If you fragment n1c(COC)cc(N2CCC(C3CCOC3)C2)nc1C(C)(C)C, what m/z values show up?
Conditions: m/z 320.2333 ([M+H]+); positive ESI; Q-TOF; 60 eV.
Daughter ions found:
30-100%: 133.076 [C8H9N2+] 202.134 [C12H16N3+] 290.186 [C16H24N3O2+] 304.202 [C17H26N3O2+] | 5-30%: 95.060 [C5H7N2+] 135.089 162.104 [C9H12N3+] 205.134 [C12H17N2O+] 218.165 [C13H20N3+] 230.165 [C14H20N3+]
